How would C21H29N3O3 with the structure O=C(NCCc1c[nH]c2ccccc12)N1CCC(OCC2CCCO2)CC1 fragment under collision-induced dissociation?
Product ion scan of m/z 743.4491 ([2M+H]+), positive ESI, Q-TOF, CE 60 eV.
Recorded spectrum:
intense: 84.081,85.064,110.061,144.081
moderate: 85.075,132.077,144.076,173.098,173.109,186.143,186.152,187.087,212.129,270.162
